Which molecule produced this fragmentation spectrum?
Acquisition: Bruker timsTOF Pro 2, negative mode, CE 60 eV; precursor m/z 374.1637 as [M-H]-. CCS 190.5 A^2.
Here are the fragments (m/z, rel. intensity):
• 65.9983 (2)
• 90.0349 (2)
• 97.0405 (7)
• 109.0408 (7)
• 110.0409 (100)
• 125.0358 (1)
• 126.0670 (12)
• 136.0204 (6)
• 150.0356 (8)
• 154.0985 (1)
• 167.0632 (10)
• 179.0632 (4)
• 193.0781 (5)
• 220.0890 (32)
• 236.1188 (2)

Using [M-H]-, the arithmetic 374.1637 + 1.0073 gives 375.1710 Da for M.
Exam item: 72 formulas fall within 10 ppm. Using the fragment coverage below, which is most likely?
C18H22FN5O3 +0.8 ppm, 100%
C15H23F2N5O4 -2.2 ppm, 99%
C13H23ClFN9O +3.1 ppm, 100%
C12H23FN9O2P +3.6 ppm, 100%
C18H25N5O2S -5.1 ppm, 100%
Equally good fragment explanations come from C18H22FN5O3 and C18H25N5O2S. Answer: C18H22FN5O3, with +0.8 ppm error and RDBE 10.
Candidate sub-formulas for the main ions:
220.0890 C11H11FN3O-, loss of C7H10N2O2
167.0632 C8H8FN2O-, loss of C10H13N3O2
150.0356 C8H5FNO-, loss of C10H16N4O2
126.0670 C5H8N3O-, loss of C13H13FN2O2
110.0409 C6H5FN-, loss of C12H16N4O3
Pieces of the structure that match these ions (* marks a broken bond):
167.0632 *N(*)CC(=O)Nc1ccc(F)cc1
150.0356 *CC(=O)Nc1ccc(F)cc1
110.0409 *Nc1ccc(F)cc1
The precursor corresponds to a C18H22FN5O3 species with structure Cc1cc(NC(=O)CN2CCN(CC(=O)Nc3ccc(F)cc3)CC2)on1.
